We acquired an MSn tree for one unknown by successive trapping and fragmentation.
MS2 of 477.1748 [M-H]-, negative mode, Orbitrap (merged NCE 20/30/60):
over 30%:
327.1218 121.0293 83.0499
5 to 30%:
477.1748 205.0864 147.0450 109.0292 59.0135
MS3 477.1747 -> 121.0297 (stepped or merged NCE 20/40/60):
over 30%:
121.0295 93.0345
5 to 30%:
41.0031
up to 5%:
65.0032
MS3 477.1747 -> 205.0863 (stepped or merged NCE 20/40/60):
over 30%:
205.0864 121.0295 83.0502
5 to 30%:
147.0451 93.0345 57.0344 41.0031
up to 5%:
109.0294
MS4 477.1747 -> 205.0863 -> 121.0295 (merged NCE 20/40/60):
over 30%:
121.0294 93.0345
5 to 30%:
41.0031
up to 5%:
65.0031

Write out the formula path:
C24H29O10- -(C17H24O8)-> C7H5O2-
C24H29O10- -(C12H16O7)-> C12H13O3- -(C5H8O)-> C7H5O2-
Formula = C24H30O10
Class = Linear diarylheptanoids
Np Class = Shikimates and Phenylpropanoids > Diarylheptanoids > Linear diarylheptanoids
Smiles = O=C(CCc1ccc(O)c(O)c1)CC(CCc1ccc(O)c(O)c1)OC1OCC(O)C(O)C1O
Name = Oregonin
